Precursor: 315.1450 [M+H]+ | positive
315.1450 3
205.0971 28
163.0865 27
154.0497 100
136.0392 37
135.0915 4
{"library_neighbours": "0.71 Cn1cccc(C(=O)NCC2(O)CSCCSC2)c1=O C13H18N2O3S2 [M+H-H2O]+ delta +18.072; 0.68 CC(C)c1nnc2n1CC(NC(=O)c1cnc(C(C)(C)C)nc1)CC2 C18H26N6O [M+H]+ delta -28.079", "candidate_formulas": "C16H18N4O3 (-0.5 ppm), C10H24Cl2N6O (-3.6 ppm), C13H19FN4O4 (-4.2 ppm); 21 CHNOPSFCl formulas within 5 ppm", "formula": "C16H18N4O3", "groups": "amide, pyridine, pyrrolidine", "smiles": "Cc1ccc(OC2CCN(C(=O)c3cccn(C)c3=O)C2)nn1", "instrument": "Orbitrap ID-X", "collision_energy": "NCE 30%"}
